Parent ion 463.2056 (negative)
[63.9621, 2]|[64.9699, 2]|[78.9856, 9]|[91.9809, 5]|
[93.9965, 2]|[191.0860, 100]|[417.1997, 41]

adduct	[M+HCOO]-
formula	C18H34N4O3S2
neutral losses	CH2O2 (formic acid from the adduct) to 417.1997
groups	tertiary amine; sulfonamide; urea; thioether; piperidine
smiles	CS(=O)(=O)NCC1CCCCN1C(=O)NCC1(N2CCSCC2)CCCC1
instrument	Orbitrap ID-X
collision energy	merged NCE 15/20/60
